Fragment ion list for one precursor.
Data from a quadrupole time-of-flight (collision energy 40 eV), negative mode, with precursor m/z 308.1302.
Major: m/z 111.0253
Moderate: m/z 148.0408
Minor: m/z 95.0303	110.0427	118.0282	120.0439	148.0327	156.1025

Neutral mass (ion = [M-H]-): 308.1302 + 1.0073 = 309.1375 Da.
Taking C16H20FNO4 from the 30 candidates at 10 ppm (-0.5 ppm error, RDBE 7).
My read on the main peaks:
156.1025 C8H14NO2-, loss of C8H5FO2
148.0408 C8H6NO2-, loss of C8H13FO2
118.0282 C7H4NO-, loss of C9H15FO3
111.0253 C6H4FO-, loss of C10H15NO3
Assign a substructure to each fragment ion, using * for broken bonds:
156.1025 *N1CCCC(CC(=O)O)CC1
111.0253 *Oc1ccccc1F
The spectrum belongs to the C16H20FNO4 compound C(=O)(O)CC1CCCN(C(=O)COc2ccccc2F)CC1.
